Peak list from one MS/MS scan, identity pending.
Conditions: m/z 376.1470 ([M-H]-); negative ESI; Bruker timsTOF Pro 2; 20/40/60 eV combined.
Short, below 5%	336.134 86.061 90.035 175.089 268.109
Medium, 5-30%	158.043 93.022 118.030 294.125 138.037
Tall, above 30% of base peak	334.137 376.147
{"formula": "C19H21F2N3O3", "smiles": "C(C)N(Cc1ccccc1NC(=O)c1ccnc(OCC(F)F)c1)C(C)=O", "name": "2-(2,2-difluoroethoxy)-N-{2-[(N-ethylacetamido)methyl]phenyl}pyridine-4-carboxamide"}
